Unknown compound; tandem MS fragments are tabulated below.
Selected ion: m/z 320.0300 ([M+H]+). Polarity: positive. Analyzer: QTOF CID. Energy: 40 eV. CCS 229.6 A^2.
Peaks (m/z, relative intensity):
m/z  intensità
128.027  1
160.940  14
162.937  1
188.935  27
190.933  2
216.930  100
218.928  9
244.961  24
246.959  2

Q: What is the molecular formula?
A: C12H15BrFNO3
Q: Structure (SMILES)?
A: CCOc1ccc(Br)c(C(=O)NC(C)CO)c1F
